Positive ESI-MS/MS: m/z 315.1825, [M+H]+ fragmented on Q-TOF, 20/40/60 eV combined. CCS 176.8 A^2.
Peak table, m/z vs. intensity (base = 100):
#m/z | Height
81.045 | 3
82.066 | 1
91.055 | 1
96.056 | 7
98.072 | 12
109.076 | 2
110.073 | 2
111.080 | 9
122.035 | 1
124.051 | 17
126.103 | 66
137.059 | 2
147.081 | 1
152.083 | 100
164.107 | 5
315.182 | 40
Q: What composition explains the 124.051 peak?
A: C5H6N3O+
Q: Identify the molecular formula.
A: C17H22N4O2
Q: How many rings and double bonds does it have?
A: 9
Q: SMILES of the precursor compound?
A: CCc1cc(NC(=O)NC2CCOC2c2ccccc2)n(C)n1
